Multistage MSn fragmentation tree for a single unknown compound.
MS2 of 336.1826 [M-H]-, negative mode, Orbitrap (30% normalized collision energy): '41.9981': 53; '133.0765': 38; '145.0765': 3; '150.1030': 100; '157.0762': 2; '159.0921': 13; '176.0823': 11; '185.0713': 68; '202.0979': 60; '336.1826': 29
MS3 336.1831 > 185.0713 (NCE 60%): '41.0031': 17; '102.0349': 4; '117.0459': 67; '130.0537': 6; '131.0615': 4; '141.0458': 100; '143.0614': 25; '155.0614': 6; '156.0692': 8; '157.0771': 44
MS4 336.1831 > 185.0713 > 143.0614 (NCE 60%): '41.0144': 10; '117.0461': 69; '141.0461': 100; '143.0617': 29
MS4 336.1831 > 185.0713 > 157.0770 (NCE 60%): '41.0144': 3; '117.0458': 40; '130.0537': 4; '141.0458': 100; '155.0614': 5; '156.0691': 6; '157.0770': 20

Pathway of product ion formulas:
C19H22N5O- -(C8H13N3)-> C11H9N2O- -(C2H2O)-> C9H7N2-
C19H22N5O- -(C8H13N3)-> C11H9N2O- -(CO)-> C10H9N2-
{"formula": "C19H23N5O", "smiles": "CCc1nc2ccccc2n1CC(=O)N1CCCCC1c1ncc[nH]1"}
